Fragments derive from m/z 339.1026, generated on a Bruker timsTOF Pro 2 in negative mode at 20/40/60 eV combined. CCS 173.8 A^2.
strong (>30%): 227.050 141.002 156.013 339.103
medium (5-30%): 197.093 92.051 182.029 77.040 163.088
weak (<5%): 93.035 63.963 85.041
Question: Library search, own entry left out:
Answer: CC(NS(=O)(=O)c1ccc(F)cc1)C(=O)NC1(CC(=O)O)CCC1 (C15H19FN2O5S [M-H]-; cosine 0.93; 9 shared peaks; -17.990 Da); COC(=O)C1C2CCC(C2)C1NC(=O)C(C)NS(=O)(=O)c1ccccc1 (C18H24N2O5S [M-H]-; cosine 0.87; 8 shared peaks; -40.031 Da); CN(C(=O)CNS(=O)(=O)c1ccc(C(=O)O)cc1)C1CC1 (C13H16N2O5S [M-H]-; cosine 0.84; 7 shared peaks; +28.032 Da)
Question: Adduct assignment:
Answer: [M-H]-
Question: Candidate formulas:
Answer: C15H20N2O5S (+1.7 ppm), C15H20F4O2S (-6.3 ppm), C14H23Cl2FN2O2 (-6.4 ppm); 82 CHNOPSFCl formulas within 10 ppm
Question: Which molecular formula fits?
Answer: C15H20N2O5S
Question: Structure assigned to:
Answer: 3-(2-benzenesulfonamidopropanamido)-3-cyclopropylpropanoic acid
Question: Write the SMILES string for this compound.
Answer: CC(NS(=O)(=O)c1ccccc1)C(=O)NC(CC(=O)O)C1CC1
